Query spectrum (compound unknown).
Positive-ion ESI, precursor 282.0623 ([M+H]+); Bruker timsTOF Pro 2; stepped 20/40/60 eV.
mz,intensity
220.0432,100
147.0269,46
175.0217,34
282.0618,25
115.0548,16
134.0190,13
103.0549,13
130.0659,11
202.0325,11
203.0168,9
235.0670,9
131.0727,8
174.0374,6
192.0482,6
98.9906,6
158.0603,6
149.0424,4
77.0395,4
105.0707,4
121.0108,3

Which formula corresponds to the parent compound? C13H15NO2S2
Assigned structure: COc1nsc(CO)c1-c1cccc(CSC)c1
